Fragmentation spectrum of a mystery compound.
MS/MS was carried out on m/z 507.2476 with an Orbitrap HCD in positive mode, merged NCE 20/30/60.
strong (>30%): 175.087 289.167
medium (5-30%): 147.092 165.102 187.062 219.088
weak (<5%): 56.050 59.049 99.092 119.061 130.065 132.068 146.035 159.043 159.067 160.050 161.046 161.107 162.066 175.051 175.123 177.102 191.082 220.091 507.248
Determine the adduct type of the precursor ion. [M+H]+
Proposed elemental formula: C25H30N8O4
Which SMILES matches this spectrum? COCCNc1cc(NC(=O)N2CCCc3cc(CN4CCN(C)CC4=O)c(C=O)nc32)ncc1C#N
Which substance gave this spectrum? Roblitinib
